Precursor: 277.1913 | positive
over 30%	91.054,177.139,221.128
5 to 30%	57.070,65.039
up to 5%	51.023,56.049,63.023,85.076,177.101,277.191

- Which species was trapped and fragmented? [M+H]+
- Exact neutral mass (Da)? 276.1838
- Possible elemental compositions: C16H24N2O2 (+0.9 ppm), C9H24N8S (-1.6 ppm), C13H25FN2O3 (-3.2 ppm), C11H25ClN6 (+4.0 ppm)
- What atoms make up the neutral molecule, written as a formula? C16H24N2O2
- Annotate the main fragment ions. 221.128 C12H17N2O2+; 177.139 C11H17N2+; 91.054 C7H7+; 65.039 C5H5+; 57.070 C4H9+
- Which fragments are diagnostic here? 91.054 = benzyl/tropylium; 57.070 = butyl cation
- Give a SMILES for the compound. c1cccc(CN2CCN(C(=O)OC(C)(C)C)CC2)c1
- Instrument: Orbitrap ID-X, MSn scans merged into one pseudo-MS2
- Energy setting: stepped or merged NCE 15/20/40/60
